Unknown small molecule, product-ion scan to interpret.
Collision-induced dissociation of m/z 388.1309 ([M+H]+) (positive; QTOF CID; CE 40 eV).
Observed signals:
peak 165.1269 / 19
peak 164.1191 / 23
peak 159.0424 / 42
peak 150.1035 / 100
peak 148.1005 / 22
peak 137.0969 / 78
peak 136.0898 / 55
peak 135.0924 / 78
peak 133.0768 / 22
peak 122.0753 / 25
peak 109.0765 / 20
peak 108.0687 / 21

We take [M+H]+, so the intact neutral weighs 388.1309 - 1.0073 = 387.1236 Da.
Against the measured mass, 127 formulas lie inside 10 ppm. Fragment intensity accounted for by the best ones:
C10H20F3N9S2 +0.3 ppm, 100%
C20H22FN3S2 -0.8 ppm, 100%
C17H20F3N3O2S +2.0 ppm, 100%
Equal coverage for C17H20F3N3O2S and C10H20F3N9S2 in the MS/MS; the formula we report is C17H20F3N3O2S (+2.0 ppm, RDBE 8).
Fragment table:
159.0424 C8H6F3+, loss of C9H15N3O2S
109.0765 C6H9N2+, loss of C11H12F3NO2S
108.0687 C6H8N2+, loss of C11H13F3NO2S
All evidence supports C17H20F3N3O2S with the connectivity CN(C1CCCc2c1cnn2C)S(=O)(=O)Cc1ccccc1C(F)(F)F.
